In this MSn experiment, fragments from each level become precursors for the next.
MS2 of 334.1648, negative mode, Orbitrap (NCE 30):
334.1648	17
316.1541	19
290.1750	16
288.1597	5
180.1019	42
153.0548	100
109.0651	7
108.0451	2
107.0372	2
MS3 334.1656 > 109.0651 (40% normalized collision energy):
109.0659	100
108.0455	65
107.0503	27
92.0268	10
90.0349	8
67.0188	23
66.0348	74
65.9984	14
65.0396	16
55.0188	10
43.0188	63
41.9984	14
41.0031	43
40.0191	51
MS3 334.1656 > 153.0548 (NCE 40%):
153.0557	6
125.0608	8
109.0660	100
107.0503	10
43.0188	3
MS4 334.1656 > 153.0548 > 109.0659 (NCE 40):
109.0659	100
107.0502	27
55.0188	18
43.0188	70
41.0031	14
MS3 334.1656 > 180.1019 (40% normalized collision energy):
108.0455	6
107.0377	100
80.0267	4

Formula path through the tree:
C18H24NO5- -(C11H15NO4)-> C7H9O-
C18H24NO5- -(C10H15NO2)-> C8H9O3- -(CO2)-> C7H9O-
C18H24NO5- -(C8H10O3)-> C10H14NO2-
ADDUCT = [M-H]-
FORMULA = C18H25NO5
SMILES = c1ccc(NC(=O)C2CCCCC2C(=O)O)cc1OCCOCC
